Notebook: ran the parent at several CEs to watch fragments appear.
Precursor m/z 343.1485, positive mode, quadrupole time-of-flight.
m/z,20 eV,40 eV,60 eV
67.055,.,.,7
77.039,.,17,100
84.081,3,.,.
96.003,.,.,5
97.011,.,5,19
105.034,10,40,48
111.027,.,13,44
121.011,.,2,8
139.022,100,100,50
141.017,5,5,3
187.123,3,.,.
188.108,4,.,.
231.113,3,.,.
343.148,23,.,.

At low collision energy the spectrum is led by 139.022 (C7H7OS+); at high energy, 77.039 (C6H5+) takes over.
Q: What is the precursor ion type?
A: [M+H]+
Q: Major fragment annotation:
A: 139.022 C7H7OS+; 111.027 C6H7S+; 105.034 C7H5O+; 97.011 C5H5S+; 77.039 C6H5+
Q: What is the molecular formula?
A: C19H22N2O2S
Q: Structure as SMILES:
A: CCc1ccsc1C(=O)NC1CCN(C(=O)c2ccccc2)CC1
